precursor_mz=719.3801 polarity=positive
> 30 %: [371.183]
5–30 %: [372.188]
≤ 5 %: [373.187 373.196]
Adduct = [2M+Na]+
Neutral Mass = 348.1950
Formula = C21H24N4O
Fragments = 371.183 C21H24N4NaO+
Instrument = Bruker timsTOF Pro 2
Collision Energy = 60 eV
Ccs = 280.4
